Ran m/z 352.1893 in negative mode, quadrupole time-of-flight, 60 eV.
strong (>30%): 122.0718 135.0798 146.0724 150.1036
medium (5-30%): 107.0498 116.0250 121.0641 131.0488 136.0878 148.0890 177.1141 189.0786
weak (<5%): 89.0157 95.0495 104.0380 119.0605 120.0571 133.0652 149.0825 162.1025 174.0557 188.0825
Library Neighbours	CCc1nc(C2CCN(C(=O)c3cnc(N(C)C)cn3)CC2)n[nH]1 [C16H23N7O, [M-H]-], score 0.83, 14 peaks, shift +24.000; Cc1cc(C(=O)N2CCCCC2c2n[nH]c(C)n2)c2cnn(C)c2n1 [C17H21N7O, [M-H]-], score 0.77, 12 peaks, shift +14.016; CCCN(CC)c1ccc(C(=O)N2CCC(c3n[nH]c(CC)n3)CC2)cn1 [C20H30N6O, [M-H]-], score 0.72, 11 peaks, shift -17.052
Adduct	[M-H]-
Formula	C18H23N7O
Groups	amide, pyridine, piperidine, pyrazole
Name	1-{1,6-dimethyl-1H-pyrazolo[3,4-b]pyridine-4-carbonyl}-4-(5-ethyl-1H-1,2,4-triazol-3-yl)piperidine
Smiles	CCc1nc(C2CCN(C(=O)c3cc(C)nc4c3cnn4C)CC2)n[nH]1
